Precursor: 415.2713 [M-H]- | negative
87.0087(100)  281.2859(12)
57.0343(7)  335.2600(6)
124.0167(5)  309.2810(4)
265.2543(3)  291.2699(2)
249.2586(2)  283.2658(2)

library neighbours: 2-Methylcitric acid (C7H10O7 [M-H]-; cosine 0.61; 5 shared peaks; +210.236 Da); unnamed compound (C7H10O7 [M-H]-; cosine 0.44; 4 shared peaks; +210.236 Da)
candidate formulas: C23H44O2S2 (+0.7 ppm), C15H38ClFN8O2 (-1.1 ppm), C22H40O7 (+2.8 ppm), C13H37FN10O2S (-4.8 ppm); 20 CHNOPSFCl formulas within 5 ppm
formula: C22H40O7
rdbe: 3
smiles: CCCCCCCCCCCCCCCCC(C(=O)O)C(O)(CC(=O)O)C(=O)O
name: Agaric acid
instrument: Orbitrap ID-X
collision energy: 60% (normalized)
